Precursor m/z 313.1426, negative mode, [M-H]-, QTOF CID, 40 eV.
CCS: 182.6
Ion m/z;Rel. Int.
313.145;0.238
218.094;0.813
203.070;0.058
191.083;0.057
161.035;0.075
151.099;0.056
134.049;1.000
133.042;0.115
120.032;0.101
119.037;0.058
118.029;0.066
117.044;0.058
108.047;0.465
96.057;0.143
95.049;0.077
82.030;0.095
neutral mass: 314.1491
precursor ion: C15H17N6O2-
fragments: 218.094 C11H12N3O2-, 161.035 C8H5N2O2-, 133.042 C7H5N2O-, 118.029 C7H4NO-, 108.047 C6H6NO-, 96.057 C4H6N3-, 95.049 C6H7O-, 82.030 C4H4NO-
formula: C15H18N6O2
smiles: Cc1oc(NC(=O)CN2CCn3c(C)nnc3C2)c(C#N)c1C
